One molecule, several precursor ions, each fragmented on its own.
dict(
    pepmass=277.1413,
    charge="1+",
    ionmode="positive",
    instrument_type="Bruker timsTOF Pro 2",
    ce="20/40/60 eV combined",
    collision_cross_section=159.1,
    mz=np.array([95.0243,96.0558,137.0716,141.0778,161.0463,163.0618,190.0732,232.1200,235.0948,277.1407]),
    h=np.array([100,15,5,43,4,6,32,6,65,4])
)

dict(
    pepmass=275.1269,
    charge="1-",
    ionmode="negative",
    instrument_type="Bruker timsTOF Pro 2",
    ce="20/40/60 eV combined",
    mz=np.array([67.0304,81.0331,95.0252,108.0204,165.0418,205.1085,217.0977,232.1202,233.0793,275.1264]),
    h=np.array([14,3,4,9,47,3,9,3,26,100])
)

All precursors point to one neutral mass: 276.1340 from 277.1413 as [M+H]+; 276.1342 from 275.1269 as [M-H]-.
FORMULA	C12H16N6O2
FRAGMENTS	from the [M+H]+ precursor, 235.0948 C9H11N6O2+; 190.0732 C8H8N5O+; 141.0778 C5H9N4O+; 96.0558 C4H6N3+; 95.0243 C4H3N2O+
NAME	N-[1-(carbamoylmethyl)-1H-pyrazol-4-yl]-1-(propan-2-yl)-1H-pyrazole-5-carboxamide
SMILES	CC(C)n1nccc1C(=O)Nc1cnn(CC(N)=O)c1
